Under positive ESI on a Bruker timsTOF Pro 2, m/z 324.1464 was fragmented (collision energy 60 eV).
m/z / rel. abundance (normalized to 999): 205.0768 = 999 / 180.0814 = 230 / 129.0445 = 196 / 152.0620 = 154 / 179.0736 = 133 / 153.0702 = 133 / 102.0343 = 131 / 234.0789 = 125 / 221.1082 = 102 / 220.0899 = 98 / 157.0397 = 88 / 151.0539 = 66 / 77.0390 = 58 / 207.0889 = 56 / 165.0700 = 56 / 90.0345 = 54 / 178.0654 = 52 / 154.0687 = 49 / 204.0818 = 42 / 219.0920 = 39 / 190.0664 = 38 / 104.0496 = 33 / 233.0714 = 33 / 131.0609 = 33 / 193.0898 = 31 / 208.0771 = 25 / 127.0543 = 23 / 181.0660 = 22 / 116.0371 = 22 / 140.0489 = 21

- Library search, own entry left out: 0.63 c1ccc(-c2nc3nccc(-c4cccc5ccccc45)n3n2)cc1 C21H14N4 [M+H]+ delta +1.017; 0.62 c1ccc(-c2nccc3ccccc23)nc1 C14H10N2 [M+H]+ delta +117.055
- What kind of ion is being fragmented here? [M+H]+
- Determine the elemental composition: C17H17N5O2
- Can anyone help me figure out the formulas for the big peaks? 180.0814 C13H10N+; 179.0736 C13H9N+; 102.0343 C7H4N+; 90.0345 C6H4N+; 77.0390 C6H5+
- Determine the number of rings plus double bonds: 12
- Tentative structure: COC(C(=O)Nc1cccc(-c2nnnn2C)c1)c1ccccc1
